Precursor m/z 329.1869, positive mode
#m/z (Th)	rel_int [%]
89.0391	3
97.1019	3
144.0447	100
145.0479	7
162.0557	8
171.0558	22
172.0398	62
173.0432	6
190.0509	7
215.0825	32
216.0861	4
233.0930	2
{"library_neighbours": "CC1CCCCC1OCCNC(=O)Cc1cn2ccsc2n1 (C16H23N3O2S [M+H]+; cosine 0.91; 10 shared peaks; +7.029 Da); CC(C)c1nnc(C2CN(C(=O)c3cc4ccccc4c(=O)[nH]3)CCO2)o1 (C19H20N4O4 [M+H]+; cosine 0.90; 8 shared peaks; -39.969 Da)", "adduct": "[M+H]+", "formula": "C19H24N2O3", "precursor_ion": "C19H25N2O3+", "smiles": "CC1CCCCC1OCCNC(=O)c1cc2ccccc2c(=O)[nH]1", "instrument": "Bruker timsTOF Pro 2", "collision_energy": "40 eV", "ccs": "183.1"}
